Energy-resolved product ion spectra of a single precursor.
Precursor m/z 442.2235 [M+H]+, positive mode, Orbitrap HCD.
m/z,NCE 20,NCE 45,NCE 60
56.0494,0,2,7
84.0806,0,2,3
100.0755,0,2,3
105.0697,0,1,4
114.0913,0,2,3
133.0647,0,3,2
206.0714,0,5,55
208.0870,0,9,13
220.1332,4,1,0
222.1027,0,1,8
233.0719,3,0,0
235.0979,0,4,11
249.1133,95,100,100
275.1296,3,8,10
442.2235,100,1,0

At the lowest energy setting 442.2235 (C26H28N5O2+) is the base peak; at the highest, 249.1133 (C15H13N4+) is.
Q: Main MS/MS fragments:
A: 275.1296 C17H15N4+; 249.1133 C15H13N4+; 235.0979 C14H11N4+; 208.0870 C13H10N3+; 206.0714 C13H8N3+
Q: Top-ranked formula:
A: C26H27N5O2
Q: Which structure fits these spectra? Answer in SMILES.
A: OC(COc1ccccc1)CN1CCN(c2nc(-c3cccnc3)nc3ccccc23)CC1
